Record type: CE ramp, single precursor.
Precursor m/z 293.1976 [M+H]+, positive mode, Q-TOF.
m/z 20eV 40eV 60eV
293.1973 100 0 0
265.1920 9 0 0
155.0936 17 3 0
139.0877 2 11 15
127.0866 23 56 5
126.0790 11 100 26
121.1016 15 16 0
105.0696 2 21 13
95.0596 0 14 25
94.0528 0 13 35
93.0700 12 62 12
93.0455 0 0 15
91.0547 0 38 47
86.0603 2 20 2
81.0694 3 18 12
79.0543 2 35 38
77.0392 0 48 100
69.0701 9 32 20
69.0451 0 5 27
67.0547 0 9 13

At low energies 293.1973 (C15H25N4O2+) dominates the spectrum; 77.0392 (C6H5+) does so at high energies.
1. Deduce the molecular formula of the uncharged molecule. C15H24N4O2
2. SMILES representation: CC1(C)CC2(CO1)CC(NC1COCC1n1ccnn1)C2
3. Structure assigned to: rac-7,7-dimethyl-N-[(3R,4S)-4-(1H-1,2,3-triazol-1-yl)oxolan-3-yl]-6-oxaspiro[3.4]octan-2-amine
